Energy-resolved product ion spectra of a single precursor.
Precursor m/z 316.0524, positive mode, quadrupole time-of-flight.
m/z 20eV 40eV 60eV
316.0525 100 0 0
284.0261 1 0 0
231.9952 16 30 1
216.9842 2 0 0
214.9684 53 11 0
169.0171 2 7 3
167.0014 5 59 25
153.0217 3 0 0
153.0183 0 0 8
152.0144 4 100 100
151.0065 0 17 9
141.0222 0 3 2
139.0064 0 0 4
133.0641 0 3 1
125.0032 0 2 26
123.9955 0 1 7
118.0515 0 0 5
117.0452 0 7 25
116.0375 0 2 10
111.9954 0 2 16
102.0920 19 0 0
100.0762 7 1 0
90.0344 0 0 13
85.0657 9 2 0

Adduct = [M+H]+
Fragments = 231.9952 C7H7ClN3O2S+, 214.9684 C7H4ClN2O2S+, 151.0065 C7H4ClN2+, 117.0452 C7H5N2+, 102.0920 C5H12NO+
Formula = C12H14ClN3O3S
Smiles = C(=C)C(COC)NS(=O)(=O)c1c[nH]c2ncc(Cl)cc12
